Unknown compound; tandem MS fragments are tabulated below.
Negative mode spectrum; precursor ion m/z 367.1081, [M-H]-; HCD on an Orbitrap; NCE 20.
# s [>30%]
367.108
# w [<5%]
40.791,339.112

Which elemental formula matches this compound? C15H20N4O5S
Connectivity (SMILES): CC(NS(=O)(=O)c1ccc2[nH]c(=O)c(=O)[nH]c2c1)C(=O)NC(C)(C)C
